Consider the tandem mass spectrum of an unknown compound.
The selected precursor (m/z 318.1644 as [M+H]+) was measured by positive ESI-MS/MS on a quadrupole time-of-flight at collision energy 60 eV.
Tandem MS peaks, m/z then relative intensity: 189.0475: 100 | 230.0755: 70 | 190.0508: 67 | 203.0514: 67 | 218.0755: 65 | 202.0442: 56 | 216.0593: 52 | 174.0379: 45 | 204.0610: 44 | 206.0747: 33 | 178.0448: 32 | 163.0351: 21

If [M+H]+ is correct, the neutral compound is 318.1644 - 1.0073 = 317.1571 Da.
Taking C17H23N3OS from the 32 candidates at 10 ppm (+3.0 ppm error, RDBE 8).
Key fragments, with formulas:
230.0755 C12H12N3S+, loss of C5H12O
218.0755 C11H12N3S+, loss of C6H12O
216.0593 C11H10N3S+, loss of C6H14O
204.0610 C10H10N3S+, loss of C7H14O
202.0442 C10H8N3S+, loss of C7H16O
189.0475 C10H9N2S+, loss of C7H15NO
174.0379 C10H8NS+, loss of C7H16N2O
Assign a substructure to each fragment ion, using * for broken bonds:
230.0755 *CCN(*)c1ncnc2sc3c(c12)CCCC3
218.0755 *CN(*)c1ncnc2sc3c(c12)CCCC3
216.0593 *CN(*)c1ncnc2sc3c(c12)CCCC3
204.0610 *N(*)c1ncnc2sc3c(c12)CCCC3
Record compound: 2-(1-{8-thia-4,6-diazatricyclo[7.4.0.0,2,7]trideca-1(9),2,4,6-tetraen-3-yl}pyrrolidin-2-yl)propan-2-ol [C17H23N3OS] CC(C)(O)C1CCCN1c1ncnc2sc3c(c12)CCCC3
